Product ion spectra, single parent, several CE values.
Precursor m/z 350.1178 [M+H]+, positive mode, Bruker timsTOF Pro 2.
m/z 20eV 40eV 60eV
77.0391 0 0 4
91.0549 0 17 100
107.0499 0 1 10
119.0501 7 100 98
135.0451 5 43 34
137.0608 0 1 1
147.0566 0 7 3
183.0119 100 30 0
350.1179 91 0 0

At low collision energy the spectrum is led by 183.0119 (C8H7O3S+); at high energy, 91.0549 (C7H7+) takes over.
1. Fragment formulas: 183.0119 C8H7O3S+; 119.0501 C8H7O+; 91.0549 C7H7+
2. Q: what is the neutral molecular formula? C16H19N3O4S
3. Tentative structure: O=S(=O)(Nc1nnc(CC2CCCC2)o1)c1ccc2c(c1)CCO2
4. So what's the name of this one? N-[5-(cyclopentylmethyl)-1,3,4-oxadiazol-2-yl]-2,3-dihydro-1-benzofuran-5-sulfonamide
